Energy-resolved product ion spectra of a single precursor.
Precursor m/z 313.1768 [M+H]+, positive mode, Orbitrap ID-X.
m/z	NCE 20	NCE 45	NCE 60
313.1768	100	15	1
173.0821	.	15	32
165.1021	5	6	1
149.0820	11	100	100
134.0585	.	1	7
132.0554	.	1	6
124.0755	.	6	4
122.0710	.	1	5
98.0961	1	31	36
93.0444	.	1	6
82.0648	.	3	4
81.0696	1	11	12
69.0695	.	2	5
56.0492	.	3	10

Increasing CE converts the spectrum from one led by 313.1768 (C16H21N6O+) to one led by 149.0820 (C7H9N4+).
FORMULA	C16H20N6O
CLASS	Organoheterocyclic compounds > Piperidines > N-acylpiperidines
NAME	Tofacitinib
SMILES	CC1CCN(C(=O)CC#N)CC1N(C)c1ncnc2[nH]ccc12
